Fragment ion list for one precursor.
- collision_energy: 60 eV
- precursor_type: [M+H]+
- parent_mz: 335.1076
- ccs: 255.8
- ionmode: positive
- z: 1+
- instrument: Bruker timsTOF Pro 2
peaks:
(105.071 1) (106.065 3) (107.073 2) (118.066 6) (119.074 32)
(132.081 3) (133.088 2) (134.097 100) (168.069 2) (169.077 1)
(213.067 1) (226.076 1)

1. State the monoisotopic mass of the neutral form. 334.0987
2. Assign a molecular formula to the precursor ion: C16H19N2O4S+
3. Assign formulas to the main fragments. 134.097 C9H12N+; 132.081 C9H10N+
4. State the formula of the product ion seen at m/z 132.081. C9H10N+
5. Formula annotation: C16H18N2O4S
6. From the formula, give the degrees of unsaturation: 9
7. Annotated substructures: carboxylic acid; aniline nitrogen; sulfonamide; benzene ring; pyridine
8. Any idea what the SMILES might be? C(=O)(O)c1ccnc(S(=O)(=O)N(C)c2ccc(C(C)C)cc2)c1
